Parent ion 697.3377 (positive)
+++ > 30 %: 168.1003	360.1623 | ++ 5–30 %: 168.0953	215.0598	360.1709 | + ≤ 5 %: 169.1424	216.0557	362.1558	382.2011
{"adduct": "[2M+Na]+", "neutral_mass": "337.1750", "formula": "C15H23N5O4", "smiles": "COCC1CC(OC)CN1Cc1nc2c(=O)n(C)c(=O)n(C)c2[nH]1", "instrument": "Bruker timsTOF Pro 2", "collision_energy": "20/40/60 eV combined"}
